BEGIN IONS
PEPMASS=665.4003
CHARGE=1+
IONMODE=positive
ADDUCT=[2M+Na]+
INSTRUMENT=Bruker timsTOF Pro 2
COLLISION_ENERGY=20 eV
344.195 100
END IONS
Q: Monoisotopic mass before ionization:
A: 321.2052
Q: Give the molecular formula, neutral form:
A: C17H27N3O3
